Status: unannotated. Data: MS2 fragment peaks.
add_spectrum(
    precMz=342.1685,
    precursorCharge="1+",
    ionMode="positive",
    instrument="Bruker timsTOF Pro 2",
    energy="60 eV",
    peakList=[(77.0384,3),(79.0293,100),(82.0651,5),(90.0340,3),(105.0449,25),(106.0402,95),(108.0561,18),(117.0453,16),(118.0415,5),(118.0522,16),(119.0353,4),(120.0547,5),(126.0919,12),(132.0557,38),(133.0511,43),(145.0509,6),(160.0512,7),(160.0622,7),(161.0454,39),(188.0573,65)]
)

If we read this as [M+H]+, the neutral should be 342.1685 - 1.0073 = 341.1612 Da.
Candidates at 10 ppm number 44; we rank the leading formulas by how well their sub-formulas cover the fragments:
C16H19N7O2 +3.5 ppm, 100%
C16H27N3OS2 +4.9 ppm, 99%
C15H23N3O6 +7.4 ppm, 99%
C13H20FN7O3 +0.2 ppm, 87%
Fragment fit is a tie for C16H19N7O2 and C15H23N3O6. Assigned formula C16H19N7O2 (+3.5 ppm, RDBE 11).
Interpretation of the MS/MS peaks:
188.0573 C8H6N5O+, loss of C8H14N2O
132.0557 C7H6N3+, loss of C9H14N4O2
126.0919 C7H12NO+, loss of C9H8N6O
118.0522 C7H6N2+, loss of C9H14N5O2
117.0453 C7H5N2+, loss of C9H15N5O2
105.0449 C6H5N2+, loss of C10H15N5O2
79.0293 C4H3N2+, loss of C12H17N5O2
Substructure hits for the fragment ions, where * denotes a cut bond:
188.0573 *C(=O)Nc1cnn(-c2ncccn2)c1
126.0919 *c1c(CC)noc1CC
79.0293 *c1ncccn1
Assigned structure CCc1noc(CC)c1CNC(=O)Nc1cnn(-c2ncccn2)c1; molecular formula C16H19N7O2.
